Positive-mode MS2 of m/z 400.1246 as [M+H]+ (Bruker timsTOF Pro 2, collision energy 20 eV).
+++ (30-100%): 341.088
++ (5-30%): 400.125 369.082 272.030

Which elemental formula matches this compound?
C19H18FN5O2S
Detected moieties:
amide, benzene ring, pyrrolidine, thiophene, aryl fluoride
Give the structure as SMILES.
CNC(=O)C1CCCN1C(=O)c1nc(-c2cccs2)n(-c2cccc(F)c2)n1
